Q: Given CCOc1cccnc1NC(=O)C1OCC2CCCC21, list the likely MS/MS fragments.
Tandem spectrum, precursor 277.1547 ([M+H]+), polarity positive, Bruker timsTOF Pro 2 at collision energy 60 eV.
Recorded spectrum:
77.0395 = 999 C6H5+
79.0550 = 72 C6H7+
81.0709 = 126 C6H9+
91.0550 = 844 C7H7+
93.0456 = 94 C5H5N2+
93.0707 = 452 C7H9+
94.0295 = 193 C5H4NO+
111.0560 = 486 C5H7N2O+
CCS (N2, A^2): 163.6
